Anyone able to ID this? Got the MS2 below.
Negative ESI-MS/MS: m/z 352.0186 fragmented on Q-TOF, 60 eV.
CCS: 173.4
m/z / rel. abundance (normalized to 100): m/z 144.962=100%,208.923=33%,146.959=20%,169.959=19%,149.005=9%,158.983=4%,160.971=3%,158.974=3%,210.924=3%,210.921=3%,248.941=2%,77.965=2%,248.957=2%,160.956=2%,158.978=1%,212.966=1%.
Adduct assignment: [M-H]-. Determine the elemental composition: C13H17Cl2NO4S. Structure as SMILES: CCCC(C)(NS(=O)(=O)c1cc(Cl)cc(Cl)c1)C(=O)OC.
